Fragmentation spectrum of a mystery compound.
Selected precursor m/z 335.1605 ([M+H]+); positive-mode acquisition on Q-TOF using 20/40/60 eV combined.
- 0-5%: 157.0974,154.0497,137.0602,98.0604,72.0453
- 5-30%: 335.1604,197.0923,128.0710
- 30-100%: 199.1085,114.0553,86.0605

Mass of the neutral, [M+H]+ basis: 335.1605 - 1.0073 = 334.1532 Da
For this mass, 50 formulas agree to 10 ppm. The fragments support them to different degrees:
C10H22N8O3S -1.0 ppm, 99%
C17H22N2O5 +1.1 ppm, 99%
C14H23FN2O6 -2.4 ppm, 99%
Rather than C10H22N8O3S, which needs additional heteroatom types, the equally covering C17H22N2O5 is selected (+1.1 ppm, RDBE 8).
Fragments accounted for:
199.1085 C9H15N2O3+, loss of C8H8O2
197.0923 C9H13N2O3+, loss of C8H10O2
128.0710 C6H10NO2+, loss of C11H13NO3
114.0553 C5H8NO2+, loss of C12H15NO3
86.0605 C4H8NO+, loss of C13H15NO4
Substructure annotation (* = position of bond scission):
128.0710 *C1CN(C(C)=O)CCO1
Annotation: COc1ccc2c(c1)OCCN(C(=O)C1CN(C(C)=O)CCO1)C2, C17H22N2O5
